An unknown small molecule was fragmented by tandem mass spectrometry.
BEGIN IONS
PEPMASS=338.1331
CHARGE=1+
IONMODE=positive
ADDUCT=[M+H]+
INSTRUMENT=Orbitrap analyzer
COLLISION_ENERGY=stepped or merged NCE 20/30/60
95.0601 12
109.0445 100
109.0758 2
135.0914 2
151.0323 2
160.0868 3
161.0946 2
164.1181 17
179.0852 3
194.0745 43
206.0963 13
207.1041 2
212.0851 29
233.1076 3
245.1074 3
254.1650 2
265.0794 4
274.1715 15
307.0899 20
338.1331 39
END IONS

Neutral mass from [M+H]+: 338.1331 - 1.0073 = 337.1258 Da.
Taking C16H20FN3O2S from the 30 candidates at 5 ppm (-0.6 ppm error, RDBE 8).
Breaking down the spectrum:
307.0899 C15H16FN2O2S+, loss of CH5N
212.0851 C9H14N3OS+, loss of C7H7FO
194.0745 C9H12N3S+, loss of C7H9FO2
164.1181 C9H14N3+, loss of C7H7FO2S
109.0445 C7H6F+, loss of C9H15N3O2S; fluorobenzyl
95.0601 C5H7N2+, loss of C11H14FNO2S
The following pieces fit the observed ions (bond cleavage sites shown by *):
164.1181 *N1CCCC(c2ccn(C)n2)C1
109.0445 *Cc1ccccc1F
95.0601 *C(*)c1ccn(C)n1
The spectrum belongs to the C16H20FN3O2S compound Cn1ccc(C2CCCN(S(=O)(=O)Cc3ccccc3F)C2)n1.
